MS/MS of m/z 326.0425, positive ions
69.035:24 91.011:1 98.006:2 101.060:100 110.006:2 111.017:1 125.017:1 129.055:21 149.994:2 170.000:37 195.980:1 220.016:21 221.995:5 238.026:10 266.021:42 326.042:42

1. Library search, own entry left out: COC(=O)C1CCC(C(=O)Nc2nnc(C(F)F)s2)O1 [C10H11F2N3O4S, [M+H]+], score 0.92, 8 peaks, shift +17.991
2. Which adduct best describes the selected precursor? [M+H]+
3. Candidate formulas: C7H11F4N3O5S (-1.0 ppm), C10H10F3N3O4S (+2.5 ppm), C10H8ClN7O4 (+8.0 ppm); 92 CHNOPSFCl formulas within 10 ppm
4. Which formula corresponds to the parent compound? C10H10F3N3O4S
5. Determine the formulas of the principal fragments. 266.021 C8H7F3N3O2S+, 129.055 C6H9O3+, 101.060 C5H9O2+, 69.035 C4H5O+
6. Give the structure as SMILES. COC(=O)C1CCC(C(=O)Nc2nnc(C(F)(F)F)s2)O1
7. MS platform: Bruker timsTOF Pro 2
8. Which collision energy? stepped 20/40/60 eV
9. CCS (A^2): 161.7
